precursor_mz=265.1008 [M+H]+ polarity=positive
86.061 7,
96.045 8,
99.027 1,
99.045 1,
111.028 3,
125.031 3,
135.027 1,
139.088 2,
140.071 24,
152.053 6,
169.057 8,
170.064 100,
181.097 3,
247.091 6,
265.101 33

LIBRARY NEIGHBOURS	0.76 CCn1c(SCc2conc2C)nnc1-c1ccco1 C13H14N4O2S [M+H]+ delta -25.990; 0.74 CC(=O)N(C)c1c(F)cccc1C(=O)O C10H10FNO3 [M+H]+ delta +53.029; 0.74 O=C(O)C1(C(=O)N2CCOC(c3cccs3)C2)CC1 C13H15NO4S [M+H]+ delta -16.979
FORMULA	C13H16N2O2S
PRECURSOR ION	C13H17N2O2S+
SMILES	N#CCCCC(=O)N1CCOC(c2cccs2)C1
NAME	5-oxo-5-[2-(thiophen-2-yl)morpholin-4-yl]pentanenitrile
INSTRUMENT	Bruker timsTOF Pro 2
COLLISION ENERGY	20 eV
CCS	158.2
